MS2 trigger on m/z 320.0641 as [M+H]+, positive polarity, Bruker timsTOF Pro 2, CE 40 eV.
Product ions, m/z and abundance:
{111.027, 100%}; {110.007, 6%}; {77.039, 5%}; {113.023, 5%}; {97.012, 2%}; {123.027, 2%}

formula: C13H13N5OS2
smiles: CC(NC(=O)Cn1nnc(-c2cccs2)n1)c1cccs1
